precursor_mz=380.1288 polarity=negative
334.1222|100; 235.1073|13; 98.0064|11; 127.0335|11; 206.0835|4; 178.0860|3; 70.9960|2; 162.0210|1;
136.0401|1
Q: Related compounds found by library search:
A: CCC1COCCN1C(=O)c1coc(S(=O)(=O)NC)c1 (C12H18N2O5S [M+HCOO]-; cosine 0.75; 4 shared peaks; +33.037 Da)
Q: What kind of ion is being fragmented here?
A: [M+HCOO]-
Q: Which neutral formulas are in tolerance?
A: C16H21N3O3S (+0.7 ppm), C24H17NO (-1.2 ppm), C9H21N9OS2 (-1.3 ppm), C9H15F6N7 (+3.8 ppm), C8H17F4N7O3 (-6.9 ppm); 56 CHNOPSFCl formulas within 10 ppm
Q: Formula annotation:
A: C16H21N3O3S
Q: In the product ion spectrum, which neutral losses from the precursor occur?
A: CH2O2 (formic acid from the adduct) to 334.1222
Q: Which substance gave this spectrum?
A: 1-[(4-ethoxy-3-methoxyphenyl)methyl]-3-[(4-methyl-1,3-thiazol-5-yl)methyl]urea
Q: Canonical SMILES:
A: CCOc1ccc(CNC(=O)NCc2scnc2C)cc1OC
Q: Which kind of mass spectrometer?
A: Bruker timsTOF Pro 2
Q: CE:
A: stepped 20/40/60 eV
Q: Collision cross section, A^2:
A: 205.8
